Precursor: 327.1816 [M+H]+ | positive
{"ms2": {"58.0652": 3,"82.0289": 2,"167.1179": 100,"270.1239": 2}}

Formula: C18H22N4O2
Smiles: CCc1nocc1CN(C)C(C)c1nnc(-c2cccc(C)c2)o1
Name: [(3-ethyl-1,2-oxazol-4-yl)methyl](methyl){1-[5-(3-methylphenyl)-1,3,4-oxadiazol-2-yl]ethyl}amine
Instrument: Orbitrap ID-X
Collision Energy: 15% (normalized)
